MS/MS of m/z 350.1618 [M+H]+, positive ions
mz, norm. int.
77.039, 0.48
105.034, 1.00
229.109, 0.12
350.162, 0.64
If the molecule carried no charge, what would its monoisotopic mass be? 349.1539. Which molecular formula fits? C19H19N5O2. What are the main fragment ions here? 229.109 C12H13N4O+, 105.034 C7H5O+, 77.039 C6H5+. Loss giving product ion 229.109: C7H7NO. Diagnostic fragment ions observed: 105.034 = benzoyl; 77.039 = phenyl. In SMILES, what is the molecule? Cc1ccnc(-c2noc(C3CCCN(C(=O)c4ccccc4)C3)n2)n1. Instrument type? Bruker timsTOF Pro 2. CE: stepped 20/40/60 eV. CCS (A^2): 178.1.
